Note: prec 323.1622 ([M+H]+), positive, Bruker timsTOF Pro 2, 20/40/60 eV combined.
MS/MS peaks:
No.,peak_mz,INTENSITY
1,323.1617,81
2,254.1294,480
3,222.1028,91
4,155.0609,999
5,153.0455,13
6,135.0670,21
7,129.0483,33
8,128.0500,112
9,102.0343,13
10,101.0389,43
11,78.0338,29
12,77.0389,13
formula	C17H18N6O
smiles	COC1CC(c2ncn[nH]2)N(Cc2cn3ccccc3c2C#N)C1
